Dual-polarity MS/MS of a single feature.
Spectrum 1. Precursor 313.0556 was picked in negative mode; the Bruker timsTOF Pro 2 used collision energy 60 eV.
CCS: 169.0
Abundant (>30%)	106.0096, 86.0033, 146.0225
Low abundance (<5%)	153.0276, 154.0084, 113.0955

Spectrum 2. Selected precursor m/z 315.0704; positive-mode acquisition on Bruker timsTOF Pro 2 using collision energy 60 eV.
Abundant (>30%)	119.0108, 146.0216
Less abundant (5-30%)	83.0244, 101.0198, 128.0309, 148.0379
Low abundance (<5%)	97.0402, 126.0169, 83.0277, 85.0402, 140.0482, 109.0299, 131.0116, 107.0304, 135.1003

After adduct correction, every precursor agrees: 314.0629 from 313.0556 as [M-H]-; 314.0631 from 315.0704 as [M+H]+.
Q: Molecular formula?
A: C12H9F3N4O3
Q: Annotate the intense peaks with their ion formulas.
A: from the [M-H]- precursor, 146.0225 C6H3F3N-; 106.0096 C6HFN-
Q: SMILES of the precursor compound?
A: Cc1noc(CNC(=O)C(=O)Nc2cc(F)c(F)cc2F)n1
